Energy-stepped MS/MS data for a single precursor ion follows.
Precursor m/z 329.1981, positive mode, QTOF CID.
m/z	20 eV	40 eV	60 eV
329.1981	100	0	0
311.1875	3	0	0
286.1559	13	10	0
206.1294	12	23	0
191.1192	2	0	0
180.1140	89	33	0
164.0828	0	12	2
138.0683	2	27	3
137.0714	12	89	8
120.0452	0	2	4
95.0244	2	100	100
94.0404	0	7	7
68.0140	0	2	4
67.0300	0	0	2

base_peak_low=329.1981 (C18H25N4O2+); base_peak_high=95.0244 (C4H3N2O+)
1. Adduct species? [M+H]+
2. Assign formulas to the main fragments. 286.1559 C16H20N3O2+; 206.1294 C11H16N3O+; 180.1140 C9H14N3O+; 164.0828 C8H10N3O+; 137.0714 C7H9N2O+; 95.0244 C4H3N2O+
3. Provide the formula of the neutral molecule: C18H24N4O2
4. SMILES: COc1ccccc1N1CCN(C(=O)c2cn(C(C)C)cn2)CC1
5. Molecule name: 1-(2-methoxyphenyl)-4-[1-(propan-2-yl)-1H-imidazole-4-carbonyl]piperazine
